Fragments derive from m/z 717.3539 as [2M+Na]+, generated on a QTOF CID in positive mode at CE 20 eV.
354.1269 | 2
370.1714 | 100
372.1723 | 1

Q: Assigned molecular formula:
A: C16H24F3N3O2
Q: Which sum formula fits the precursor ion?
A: C32H48F6N6NaO4+
